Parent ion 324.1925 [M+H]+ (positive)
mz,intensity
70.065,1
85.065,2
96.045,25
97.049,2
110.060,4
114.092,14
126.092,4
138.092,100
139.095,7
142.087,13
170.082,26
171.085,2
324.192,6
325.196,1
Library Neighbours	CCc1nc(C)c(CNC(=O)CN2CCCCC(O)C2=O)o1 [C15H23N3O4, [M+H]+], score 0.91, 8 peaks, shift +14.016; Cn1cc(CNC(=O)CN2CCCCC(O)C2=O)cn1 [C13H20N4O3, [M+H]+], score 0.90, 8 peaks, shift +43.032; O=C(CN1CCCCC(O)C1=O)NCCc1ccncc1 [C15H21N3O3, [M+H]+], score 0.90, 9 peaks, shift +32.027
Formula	C16H25N3O4
Fragments	170.082 C8H12NO3+, 138.092 C8H12NO+, 96.045 C5H6NO+
Smiles	CCCc1nc(C)c(CNC(=O)CN2CCCCC(O)C2=O)o1
Instrument	Bruker timsTOF Pro 2
Collision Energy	stepped 20/40/60 eV
Ccs	172.3
